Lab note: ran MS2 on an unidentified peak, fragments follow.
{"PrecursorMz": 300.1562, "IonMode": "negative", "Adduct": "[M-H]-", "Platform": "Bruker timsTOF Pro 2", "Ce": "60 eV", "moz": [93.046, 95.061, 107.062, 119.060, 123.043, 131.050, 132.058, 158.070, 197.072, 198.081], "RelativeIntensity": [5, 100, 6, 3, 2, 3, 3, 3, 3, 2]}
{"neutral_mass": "301.1651", "precursor_ion": "C14H18N7O-", "fragments": "119.060 C7H7N2-, 107.062 C6H7N2-, 95.061 C5H7N2-, 93.046 C5H5N2-", "formula": "C14H19N7O", "rdbe": "9", "smiles": "O=C(NCc1nnnn1CC1CC1)C1CCc2cncn2C1"}
